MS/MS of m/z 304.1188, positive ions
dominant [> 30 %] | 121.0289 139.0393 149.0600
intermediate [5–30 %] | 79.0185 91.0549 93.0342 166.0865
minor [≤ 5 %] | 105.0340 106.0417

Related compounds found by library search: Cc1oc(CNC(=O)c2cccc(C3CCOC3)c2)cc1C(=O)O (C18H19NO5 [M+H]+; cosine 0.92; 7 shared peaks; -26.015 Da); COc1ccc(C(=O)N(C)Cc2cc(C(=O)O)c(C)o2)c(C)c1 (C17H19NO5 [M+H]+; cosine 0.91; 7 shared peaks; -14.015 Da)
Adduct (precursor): [M+H]+
Write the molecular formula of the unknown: C16H17NO5
Identify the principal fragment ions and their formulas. 166.0865 C9H12NO2+, 149.0600 C9H9O2+, 139.0393 C7H7O3+, 121.0289 C7H5O2+, 106.0417 C7H6O+, 93.0342 C6H5O+, 91.0549 C7H7+, 79.0185 C5H3O+
Rings/DBs: 9
Tentative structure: COc1ccc(C)cc1C(=O)NCc1cc(C(=O)O)c(C)o1
Common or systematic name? 5-{[(2-methoxy-5-methylphenyl)formamido]methyl}-2-methylfuran-3-carboxylic acid
Which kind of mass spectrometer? Bruker timsTOF Pro 2
Energy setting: stepped 20/40/60 eV
CCS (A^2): 176.0
